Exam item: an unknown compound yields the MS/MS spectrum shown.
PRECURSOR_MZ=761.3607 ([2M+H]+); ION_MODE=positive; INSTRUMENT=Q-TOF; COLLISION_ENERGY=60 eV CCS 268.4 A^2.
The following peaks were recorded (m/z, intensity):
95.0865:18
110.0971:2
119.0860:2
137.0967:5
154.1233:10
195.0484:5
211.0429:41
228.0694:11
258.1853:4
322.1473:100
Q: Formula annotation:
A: C19H28N2O4S
Q: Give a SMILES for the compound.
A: CC1(C)Cc2cccc(S(=O)(=O)NC(CC(N)=O)C3CCCCC3)c2O1
